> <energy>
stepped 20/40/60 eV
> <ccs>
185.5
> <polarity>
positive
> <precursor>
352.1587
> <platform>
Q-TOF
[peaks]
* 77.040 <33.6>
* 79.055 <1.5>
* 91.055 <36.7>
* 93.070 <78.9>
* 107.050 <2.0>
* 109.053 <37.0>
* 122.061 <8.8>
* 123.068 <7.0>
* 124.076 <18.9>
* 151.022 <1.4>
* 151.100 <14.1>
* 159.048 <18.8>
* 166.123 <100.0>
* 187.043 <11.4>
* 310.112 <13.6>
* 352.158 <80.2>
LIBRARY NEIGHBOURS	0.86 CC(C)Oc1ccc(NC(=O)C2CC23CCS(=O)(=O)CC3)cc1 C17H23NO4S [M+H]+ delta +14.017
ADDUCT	[M+H]+
CANDIDATE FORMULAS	C11H22F5N5S (-0.5 ppm), C19H21N5S (-1.0 ppm), C18H25NO4S (+2.8 ppm), C22H17N5 (+8.6 ppm); 53 CHNOPSFCl formulas within 10 ppm
FORMULA	C18H25NO4S
FRAGMENTS	166.123 C10H16NO+; 159.048 C7H11O2S+; 151.100 C9H13NO+; 124.076 C7H10NO+; 109.053 C6H7NO+; 93.070 C7H9+; 91.055 C7H7+; 77.040 C6H5+
DIAGNOSTIC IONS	77.040 = phenyl
SMILES	CC(C)Oc1ccc(N(C)C(=O)C2CC23CCS(=O)(=O)CC3)cc1
